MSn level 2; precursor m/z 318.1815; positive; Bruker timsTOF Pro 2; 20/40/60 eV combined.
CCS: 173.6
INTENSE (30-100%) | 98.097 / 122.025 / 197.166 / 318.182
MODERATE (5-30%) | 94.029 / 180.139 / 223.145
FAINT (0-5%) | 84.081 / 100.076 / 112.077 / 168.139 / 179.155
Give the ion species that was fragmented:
[M+H]+
Composition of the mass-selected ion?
C17H24N3O3+
Main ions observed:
197.166 C11H21N2O+, 122.025 C6H4NO2+, 98.097 C6H12N+
Any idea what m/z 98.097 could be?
C6H12N+
Mass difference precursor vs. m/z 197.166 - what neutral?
C6H3NO2
Identify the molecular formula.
C17H23N3O3
Structural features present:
amide; lactam; phenol; pyridine; piperidine
Identity:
1-{[1-(6-hydroxypyridine-3-carbonyl)piperidin-4-yl]methyl}piperidin-2-one
Suggested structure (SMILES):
O=C1CCCCN1CC1CCN(C(=O)c2ccc(O)nc2)CC1
